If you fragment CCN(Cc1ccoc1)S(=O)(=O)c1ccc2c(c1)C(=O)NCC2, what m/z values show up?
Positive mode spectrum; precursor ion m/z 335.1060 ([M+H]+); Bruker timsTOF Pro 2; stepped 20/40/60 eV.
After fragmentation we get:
- 81.0349	78
- 91.0552	140
- 117.0583	60
- 118.0661	364
- 119.0500	20
- 124.0765	32
- 146.0608	898
- 210.0225	412
- 267.0805	1000
- 335.1068	50
